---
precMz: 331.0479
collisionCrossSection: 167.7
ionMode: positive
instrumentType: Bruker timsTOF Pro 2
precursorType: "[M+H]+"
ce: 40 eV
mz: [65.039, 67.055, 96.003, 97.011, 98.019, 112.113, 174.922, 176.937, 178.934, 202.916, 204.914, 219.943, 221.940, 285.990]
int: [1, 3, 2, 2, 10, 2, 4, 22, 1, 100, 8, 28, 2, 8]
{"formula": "C13H19BrN2OS", "smiles": "Cc1cc(C(=O)NC2CCCC2N(C)C)c(Br)s1"}
